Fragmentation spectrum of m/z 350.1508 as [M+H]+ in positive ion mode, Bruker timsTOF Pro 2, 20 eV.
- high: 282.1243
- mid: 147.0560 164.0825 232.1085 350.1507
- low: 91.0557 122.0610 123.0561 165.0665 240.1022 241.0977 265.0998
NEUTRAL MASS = 349.1426
PRECURSOR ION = C20H20N3O3+
FORMULA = C20H19N3O3
SMILES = O=C(Cc1ccccc1)Nc1ccc(OCc2noc(C3CC3)n2)cc1
